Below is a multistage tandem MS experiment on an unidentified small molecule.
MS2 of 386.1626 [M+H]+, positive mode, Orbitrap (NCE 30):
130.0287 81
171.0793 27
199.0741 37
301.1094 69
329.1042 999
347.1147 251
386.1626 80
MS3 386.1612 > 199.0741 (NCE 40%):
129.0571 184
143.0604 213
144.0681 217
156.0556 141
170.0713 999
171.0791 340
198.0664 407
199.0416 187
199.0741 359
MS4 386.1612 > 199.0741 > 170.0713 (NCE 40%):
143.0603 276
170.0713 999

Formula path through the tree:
C22H20N5O2+ -(C11H11N2O)-> C11H9N3O+ -(CHO)-> C10H8N3+
Formula	C22H19N5O2
Smiles	Cc1ccc(C(=O)NC2CC2)cc1-n1ncc(C(=O)c2cccc(C#N)c2)c1N
Name	Acumapimod
